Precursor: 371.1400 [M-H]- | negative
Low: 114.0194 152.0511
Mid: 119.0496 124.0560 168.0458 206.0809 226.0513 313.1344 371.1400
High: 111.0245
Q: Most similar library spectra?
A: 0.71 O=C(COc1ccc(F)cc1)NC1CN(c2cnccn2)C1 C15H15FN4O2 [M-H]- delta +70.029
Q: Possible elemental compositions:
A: C13H18F2N8O3 (+0.8 ppm), C10H19F3N8O4 (-2.3 ppm), C20H21FN2O4 (-3.4 ppm), C11H23F2N6O4P (-3.7 ppm); 48 CHNOPSFCl formulas within 5 ppm
Q: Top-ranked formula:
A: C20H21FN2O4
Q: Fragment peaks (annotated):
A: 313.1344 C18H18FN2O2-, 124.0560 C7H7FN-, 119.0496 C8H7O-, 114.0194 C4H4NO3-
Q: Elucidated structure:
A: N1(C(=O)CNC(=O)COc2ccc(F)cc2)CCOC(c2ccccc2)C1
Q: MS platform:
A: Orbitrap ID-X
Q: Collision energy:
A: NCE 20/30/60 merged
